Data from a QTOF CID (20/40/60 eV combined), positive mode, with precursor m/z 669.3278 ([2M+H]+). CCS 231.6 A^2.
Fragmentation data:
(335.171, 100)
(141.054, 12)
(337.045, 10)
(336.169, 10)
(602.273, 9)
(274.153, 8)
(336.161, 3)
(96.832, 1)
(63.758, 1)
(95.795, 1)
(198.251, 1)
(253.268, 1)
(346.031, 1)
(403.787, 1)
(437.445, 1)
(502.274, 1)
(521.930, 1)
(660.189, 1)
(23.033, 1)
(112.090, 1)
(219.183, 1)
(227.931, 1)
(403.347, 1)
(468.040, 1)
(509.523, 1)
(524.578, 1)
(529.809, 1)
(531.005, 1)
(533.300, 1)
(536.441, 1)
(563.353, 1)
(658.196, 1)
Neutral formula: C17H20F2N4O. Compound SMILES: Cn1cnnc1C1CCN(C(=O)CCc2ccc(F)c(F)c2)CC1.
